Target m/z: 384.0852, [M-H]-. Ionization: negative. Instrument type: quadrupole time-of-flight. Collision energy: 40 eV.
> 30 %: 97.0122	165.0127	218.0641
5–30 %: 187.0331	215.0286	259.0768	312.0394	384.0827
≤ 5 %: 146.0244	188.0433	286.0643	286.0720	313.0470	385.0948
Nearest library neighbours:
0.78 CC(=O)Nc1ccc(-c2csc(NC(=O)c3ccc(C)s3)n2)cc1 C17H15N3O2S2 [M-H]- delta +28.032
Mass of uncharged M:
385.0919
Deduce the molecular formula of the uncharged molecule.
C19H19N3O2S2
Which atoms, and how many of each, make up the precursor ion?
C19H18N3O2S2-
Resolved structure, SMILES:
N(CCc1ccc(-c2csc(NC(=O)c3ccc(C)s3)n2)cc1)C(C)=O
